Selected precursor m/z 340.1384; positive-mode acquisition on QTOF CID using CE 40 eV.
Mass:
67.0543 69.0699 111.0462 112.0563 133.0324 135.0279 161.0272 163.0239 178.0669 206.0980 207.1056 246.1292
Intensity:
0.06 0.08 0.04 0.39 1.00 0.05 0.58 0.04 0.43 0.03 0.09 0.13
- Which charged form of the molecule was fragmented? [M+H]+
- Monoisotopic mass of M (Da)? 339.1304
- Give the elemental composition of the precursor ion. C17H23FNO3S+
- Which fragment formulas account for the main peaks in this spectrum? 246.1292 C15H17FNO+, 206.0980 C12H13FNO+, 178.0669 C10H9FNO+, 161.0272 C6H9O3S+, 133.0324 C5H9O2S+, 112.0563 C6H7FN+, 69.0699 C5H9+, 67.0543 C5H7+
- Calculated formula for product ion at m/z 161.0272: C6H9O3S+
- Loss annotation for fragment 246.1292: C2H6O2S
- Suggest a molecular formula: C17H22FNO3S
- Rings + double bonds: 7
- Anyone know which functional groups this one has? amide; sulfone; benzene ring; aryl fluoride
- Assigned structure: O=C(CC1CCS(=O)(=O)C1)N(c1ccccc1F)C1CCCC1
